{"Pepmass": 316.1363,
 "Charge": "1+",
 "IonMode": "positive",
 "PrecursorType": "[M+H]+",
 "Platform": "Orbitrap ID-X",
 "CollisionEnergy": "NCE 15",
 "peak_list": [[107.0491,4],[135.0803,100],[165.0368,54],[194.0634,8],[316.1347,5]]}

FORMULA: C18H21NO2S
SMILES: CCOc1ccc(CNC(=O)c2cc3c(s2)CCCC3)cc1
